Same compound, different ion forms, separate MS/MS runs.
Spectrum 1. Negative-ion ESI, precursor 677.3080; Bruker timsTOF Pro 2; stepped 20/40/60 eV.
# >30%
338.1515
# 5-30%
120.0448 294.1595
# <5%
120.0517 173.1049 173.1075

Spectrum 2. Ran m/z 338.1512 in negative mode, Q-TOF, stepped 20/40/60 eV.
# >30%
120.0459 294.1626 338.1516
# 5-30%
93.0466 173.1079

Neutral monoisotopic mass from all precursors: 339.1576 from 677.3080 as [2M-H]-, 339.1585 from 338.1512 as [M-H]-.
State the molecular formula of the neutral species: C19H21N3O3. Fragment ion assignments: from the [M-H]- precursor, 294.1626 C18H20N3O-, 173.1079 C11H13N2-, 120.0459 C7H6NO-, 93.0466 C5H5N2-. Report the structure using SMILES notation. O=C(O)c1ccc(C(=O)NCC2CCN(c3ccncc3)CC2)cc1. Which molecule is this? 4-({[1-(pyridin-4-yl)piperidin-4-yl]methyl}carbamoyl)benzoic acid.
